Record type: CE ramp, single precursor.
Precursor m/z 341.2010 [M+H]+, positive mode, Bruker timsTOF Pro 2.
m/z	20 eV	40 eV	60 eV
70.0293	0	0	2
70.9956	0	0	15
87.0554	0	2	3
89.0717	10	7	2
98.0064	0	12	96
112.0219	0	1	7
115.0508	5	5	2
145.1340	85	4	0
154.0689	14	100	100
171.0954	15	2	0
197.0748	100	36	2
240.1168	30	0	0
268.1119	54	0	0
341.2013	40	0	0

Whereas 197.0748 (C9H13N2OS+) is the most intense fragment under gentle conditions, 154.0689 (C8H12NS+) prevails under harsh ones.
Identify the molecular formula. C16H28N4O2S
Which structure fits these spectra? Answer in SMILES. CC(NC(=O)NCc1csc(C(C)(C)C)n1)C(=O)NC(C)(C)C
